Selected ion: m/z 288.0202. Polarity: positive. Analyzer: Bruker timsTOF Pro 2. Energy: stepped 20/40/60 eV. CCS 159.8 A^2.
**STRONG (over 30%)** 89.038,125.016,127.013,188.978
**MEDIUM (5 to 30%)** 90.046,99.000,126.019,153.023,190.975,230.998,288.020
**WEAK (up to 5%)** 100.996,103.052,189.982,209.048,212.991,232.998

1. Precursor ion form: [M+H]+
2. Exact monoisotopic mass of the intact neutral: 287.0131
3. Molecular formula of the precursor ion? C10H11ClN3O3S+
4. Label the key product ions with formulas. 188.978 C7H6ClO2S+; 125.016 C7H6Cl+; 90.046 C7H6+; 89.038 C7H5+
5. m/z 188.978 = C7H6ClO2S+
6. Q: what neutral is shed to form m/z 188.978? C3H5N3O
7. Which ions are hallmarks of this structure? 125.016 = chlorobenzyl
8. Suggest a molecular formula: C10H10ClN3O3S
9. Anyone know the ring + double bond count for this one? 7
10. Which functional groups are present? aniline nitrogen; sulfonamide; benzene ring; aryl chloride
11. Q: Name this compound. 3-chloro-4-methyl-N-(4-methyl-1,2,5-oxadiazol-3-yl)benzene-1-sulfonamide
12. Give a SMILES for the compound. Cc1ccc(S(=O)(=O)Nc2nonc2C)cc1Cl
